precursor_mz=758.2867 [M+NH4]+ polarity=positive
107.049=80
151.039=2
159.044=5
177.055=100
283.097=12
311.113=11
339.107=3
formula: C34H44O18
fragments: 311.113 C15H19O7+; 177.055 C10H9O3+; 159.044 C10H7O2+; 107.049 C7H7O+
smiles: COc1cc(C=CC(=O)OC(C)(C)C(OC2OC(CO)C(O)C(O)C2O)C(=O)OCc2ccc(OC3OC(CO)C(O)C(O)C3O)cc2)ccc1O
instrument: Orbitrap ID-X
collision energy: NCE 20
